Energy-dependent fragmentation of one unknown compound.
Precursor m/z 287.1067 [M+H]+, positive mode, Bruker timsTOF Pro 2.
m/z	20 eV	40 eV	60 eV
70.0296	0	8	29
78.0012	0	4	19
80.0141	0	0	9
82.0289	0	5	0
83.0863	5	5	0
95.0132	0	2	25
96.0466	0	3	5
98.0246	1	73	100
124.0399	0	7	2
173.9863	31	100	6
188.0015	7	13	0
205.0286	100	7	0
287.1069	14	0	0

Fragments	205.0286 C6H9N2O4S+, 188.0015 C6H6NO4S+, 173.9863 C5H4NO4S+, 95.0132 C5H3O2+, 78.0012 CH4NOS+
Formula	C12H18N2O4S
Smiles	c1cc(S(=O)(=O)NC)oc1C(=O)NCC1(C)CCC1
